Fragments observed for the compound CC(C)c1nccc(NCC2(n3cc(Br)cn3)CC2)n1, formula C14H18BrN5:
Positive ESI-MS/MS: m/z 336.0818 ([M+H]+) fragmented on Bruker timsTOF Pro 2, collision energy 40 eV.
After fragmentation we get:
mass/charge|I(rel)
93.0581|10
94.0657|7
119.0610|7
120.0690|11
121.0762|8
123.0793|12
137.1082|6
138.1034|100
146.9563|38
150.1030|11
158.9558|16
162.1034|23
174.1035|4
190.1346|40
198.9871|33
336.0827|38
CCS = 175.8
